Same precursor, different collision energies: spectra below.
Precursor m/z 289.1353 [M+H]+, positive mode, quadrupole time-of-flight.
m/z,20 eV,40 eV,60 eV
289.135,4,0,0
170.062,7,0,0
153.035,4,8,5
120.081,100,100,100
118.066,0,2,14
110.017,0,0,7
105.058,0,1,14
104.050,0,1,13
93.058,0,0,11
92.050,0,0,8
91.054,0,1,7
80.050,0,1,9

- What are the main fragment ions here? 120.081 C8H10N+; 118.066 C8H8N+; 105.058 C7H7N+
- Which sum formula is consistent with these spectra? C16H17FN2O2
- Annotated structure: CC(CNC(=O)c1cc(F)ccc1OC)c1ccncc1
